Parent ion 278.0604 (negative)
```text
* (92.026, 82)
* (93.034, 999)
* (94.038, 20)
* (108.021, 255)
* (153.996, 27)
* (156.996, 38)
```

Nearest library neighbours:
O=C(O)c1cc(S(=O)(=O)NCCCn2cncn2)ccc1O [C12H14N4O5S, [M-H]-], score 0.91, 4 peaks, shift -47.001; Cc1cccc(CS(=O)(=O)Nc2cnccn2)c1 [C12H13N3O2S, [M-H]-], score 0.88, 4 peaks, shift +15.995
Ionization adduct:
[M-H]-
Based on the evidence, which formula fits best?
C12H13N3O3S
Precursor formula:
C12H12N3O3S-
Top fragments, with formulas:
156.996 C6H5O3S-; 93.034 C6H5O-
Rings/DBs:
8
Structural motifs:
phenol, sulfonamide, benzene ring, pyrazole
Report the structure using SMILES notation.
O=S(=O)(c1ccccc1O)N1CC(c2cc[nH]n2)C1
Instrument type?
Bruker timsTOF Pro 2
Which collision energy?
60 eV
Collision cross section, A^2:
155.3
